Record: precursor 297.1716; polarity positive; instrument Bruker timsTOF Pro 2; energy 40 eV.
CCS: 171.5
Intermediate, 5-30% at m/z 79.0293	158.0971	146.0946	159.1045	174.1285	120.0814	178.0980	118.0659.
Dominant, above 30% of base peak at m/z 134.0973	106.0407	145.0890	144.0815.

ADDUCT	[M+H]+
FORMULA	C17H20N4O
PRECURSOR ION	C17H21N4O+
FRAGMENTS	145.0890 C10H11N+; 134.0973 C9H12N+; 106.0407 C5H4N3+
SMILES	CCC1CN(C)c2ccccc2CN1C(=O)c1cnccn1
